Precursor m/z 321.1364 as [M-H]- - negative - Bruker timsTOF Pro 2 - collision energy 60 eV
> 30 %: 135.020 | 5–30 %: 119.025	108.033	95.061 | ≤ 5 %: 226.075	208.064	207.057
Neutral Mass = 322.1430
Fragments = 135.020 C6H3N2O2-, 119.025 C6H3N2O-, 95.061 C5H7N2-
Formula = C18H18N4O2
Rdbe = 12
Groups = amide; benzene ring; pyridine; pyrazole
Smiles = Oc1ccncc1NC(=O)c1cccc(Cn2nc(C)cc2C)c1
